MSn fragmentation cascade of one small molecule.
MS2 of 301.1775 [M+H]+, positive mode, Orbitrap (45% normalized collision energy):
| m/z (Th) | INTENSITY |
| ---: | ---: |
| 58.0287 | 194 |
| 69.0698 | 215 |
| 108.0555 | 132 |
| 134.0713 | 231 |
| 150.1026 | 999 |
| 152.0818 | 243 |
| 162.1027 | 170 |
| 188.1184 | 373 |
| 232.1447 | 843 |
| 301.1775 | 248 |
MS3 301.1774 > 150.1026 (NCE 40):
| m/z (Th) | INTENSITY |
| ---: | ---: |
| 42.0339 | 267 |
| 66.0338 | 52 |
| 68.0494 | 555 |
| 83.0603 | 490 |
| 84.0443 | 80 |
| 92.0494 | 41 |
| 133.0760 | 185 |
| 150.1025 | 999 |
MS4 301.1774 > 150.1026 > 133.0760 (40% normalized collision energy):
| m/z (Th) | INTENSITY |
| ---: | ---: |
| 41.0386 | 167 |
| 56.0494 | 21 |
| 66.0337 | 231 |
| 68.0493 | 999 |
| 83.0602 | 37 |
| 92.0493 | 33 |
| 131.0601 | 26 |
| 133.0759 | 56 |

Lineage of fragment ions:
C15H21N6O+ -(C7H9N3O)-> C8H12N3+ -(H3N)-> C8H9N2+
FORMULA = C15H20N6O
SMILES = c1(C2CCC(CNc3cc(C)nc(C4CC4)n3)O2)ncn[nH]1
